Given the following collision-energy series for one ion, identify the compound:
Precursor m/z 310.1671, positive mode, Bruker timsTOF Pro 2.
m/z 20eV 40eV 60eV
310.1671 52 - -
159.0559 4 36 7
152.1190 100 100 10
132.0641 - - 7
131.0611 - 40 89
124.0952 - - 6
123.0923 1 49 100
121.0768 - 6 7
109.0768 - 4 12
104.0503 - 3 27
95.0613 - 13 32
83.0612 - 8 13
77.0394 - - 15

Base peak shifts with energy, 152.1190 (C8H14N3+) first, then 123.0923 (C7H11N2+) at the top of the ramp.
{"adduct": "[M+H]+", "fragments": "159.0559 C9H7N2O+, 152.1190 C8H14N3+, 131.0611 C8H7N2+, 123.0923 C7H11N2+, 109.0768 C6H9N2+, 104.0503 C7H6N+, 95.0613 C5H7N2+, 83.0612 C4H7N2+", "formula": "C17H19N5O", "smiles": "Cn1ccnc1C1CCN(C(=O)Cc2n[nH]c3ccccc23)C1"}
